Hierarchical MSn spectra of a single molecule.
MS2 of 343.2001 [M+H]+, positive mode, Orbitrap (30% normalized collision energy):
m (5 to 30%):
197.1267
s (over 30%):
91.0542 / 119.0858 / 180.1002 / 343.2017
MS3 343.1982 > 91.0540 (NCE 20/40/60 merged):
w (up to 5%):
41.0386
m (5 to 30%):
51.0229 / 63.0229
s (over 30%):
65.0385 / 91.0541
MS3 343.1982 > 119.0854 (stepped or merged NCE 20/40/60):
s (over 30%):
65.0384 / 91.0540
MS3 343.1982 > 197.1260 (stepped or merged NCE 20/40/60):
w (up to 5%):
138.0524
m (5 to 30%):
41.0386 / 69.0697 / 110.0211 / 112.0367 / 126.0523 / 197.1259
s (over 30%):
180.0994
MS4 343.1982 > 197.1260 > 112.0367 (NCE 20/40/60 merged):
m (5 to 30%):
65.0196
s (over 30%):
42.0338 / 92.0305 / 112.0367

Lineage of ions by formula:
C18H26F3N2O+ -(C11H19F3N2O)-> C7H7+
C18H26F3N2O+ -(C9H15F3N2O)-> C9H11+
C18H26F3N2O+ -(C10H10O)-> C8H16F3N2+ -(C5H11N)-> C3H5F3N+
{"formula": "C18H25F3N2O", "smiles": "CCC(C(=O)NCC1CCN(CC(F)(F)F)CC1)c1ccccc1"}
